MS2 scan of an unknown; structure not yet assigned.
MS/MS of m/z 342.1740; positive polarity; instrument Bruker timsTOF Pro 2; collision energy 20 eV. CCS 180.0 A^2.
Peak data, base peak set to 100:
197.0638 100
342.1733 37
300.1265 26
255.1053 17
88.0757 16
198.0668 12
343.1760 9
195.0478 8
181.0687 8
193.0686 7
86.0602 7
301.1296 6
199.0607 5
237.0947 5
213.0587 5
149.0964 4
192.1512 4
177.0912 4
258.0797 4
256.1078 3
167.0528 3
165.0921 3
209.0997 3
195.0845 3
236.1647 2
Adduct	[M+H]+
Formula	C17H27NO4S
Smiles	C1CN(S(=O)(=O)c2cc(C(C)C)c(C)cc2OCCC)CCO1
Name	4-[4-methyl-5-(propan-2-yl)-2-propoxybenzenesulfonyl]morpholine
